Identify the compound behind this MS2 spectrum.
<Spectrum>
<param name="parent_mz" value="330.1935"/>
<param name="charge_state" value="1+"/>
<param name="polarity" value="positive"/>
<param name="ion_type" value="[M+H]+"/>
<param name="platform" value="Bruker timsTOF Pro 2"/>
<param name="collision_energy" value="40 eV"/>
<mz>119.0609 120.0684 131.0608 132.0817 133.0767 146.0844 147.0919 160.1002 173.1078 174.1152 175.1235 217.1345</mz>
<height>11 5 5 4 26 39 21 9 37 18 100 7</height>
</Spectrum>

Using [M+H]+, the arithmetic 330.1935 - 1.0073 gives 329.1862 Da for M.
Tolerance 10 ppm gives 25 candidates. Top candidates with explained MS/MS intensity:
C17H23N5O2 +3.2 ppm, 100%
C12H21F2N9 -7.8 ppm, 100%
C22H23N3 -9.0 ppm, 97%
Both C17H23N5O2 and C12H21F2N9 account for the product ions equally. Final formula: C17H23N5O2 (+3.2 ppm, RDBE 9).
Main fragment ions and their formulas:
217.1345 C13H17N2O+, loss of C4H7N3O
175.1235 C11H15N2+, loss of C6H9N3O2
174.1152 C11H14N2+, loss of C6H10N3O2
173.1078 C11H13N2+, loss of C6H11N3O2
160.1002 C10H12N2+, loss of C7H12N3O2
147.0919 C9H11N2+, loss of C8H13N3O2
146.0844 C9H10N2+, loss of C8H14N3O2
133.0767 C8H9N2+, loss of C9H15N3O2
119.0609 C7H7N2+, loss of C10H17N3O2
Putative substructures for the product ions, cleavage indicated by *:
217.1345 *CN1CC(C)CN(C(C)=O)c2ccccc21
175.1235 *CN1CC(C)CN(*)c2ccccc21
174.1152 *CN1CC(C)CN(*)c2ccccc21
173.1078 *CN1CC(C)CN(*)c2ccccc21
Conclusion: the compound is CC(=O)N1CC(C)CN(Cc2nc(N(C)C)no2)c2ccccc21, formula C17H23N5O2.
